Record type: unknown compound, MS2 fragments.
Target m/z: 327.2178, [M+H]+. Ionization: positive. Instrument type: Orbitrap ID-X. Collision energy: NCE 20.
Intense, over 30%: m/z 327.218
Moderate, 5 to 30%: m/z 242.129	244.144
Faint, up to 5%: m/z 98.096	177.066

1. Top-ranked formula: C19H26N4O
2. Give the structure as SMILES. Cc1ccn2cc(C(=O)N3CCC(N4CCCCC4)CC3)nc2c1
